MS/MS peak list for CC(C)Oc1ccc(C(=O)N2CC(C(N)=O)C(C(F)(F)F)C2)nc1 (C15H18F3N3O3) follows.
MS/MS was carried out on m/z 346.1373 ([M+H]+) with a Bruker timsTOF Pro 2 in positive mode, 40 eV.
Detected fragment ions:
94.029 (100), 122.024 (76), 183.074 (15), 166.048 (10), 112.040 (4), 164.071 (4)
